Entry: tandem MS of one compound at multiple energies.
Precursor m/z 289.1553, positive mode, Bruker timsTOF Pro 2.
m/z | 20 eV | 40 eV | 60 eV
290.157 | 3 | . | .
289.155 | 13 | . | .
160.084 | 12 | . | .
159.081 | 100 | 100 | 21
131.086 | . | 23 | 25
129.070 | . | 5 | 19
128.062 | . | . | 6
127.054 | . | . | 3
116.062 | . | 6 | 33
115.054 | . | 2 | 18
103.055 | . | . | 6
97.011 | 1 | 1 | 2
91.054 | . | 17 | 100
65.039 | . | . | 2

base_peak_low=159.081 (C11H11O+); base_peak_high=91.054 (C7H7+)
{"adduct": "[M+H]+", "fragments": "159.081 C11H11O+; 131.086 C10H11+; 129.070 C10H9+; 116.062 C9H8+; 115.054 C9H7+; 91.054 C7H7+", "formula": "C16H20N2O3", "smiles": "NC(=O)C1CN(C(=O)c2ccc3c(c2)CCCC3)CCO1"}
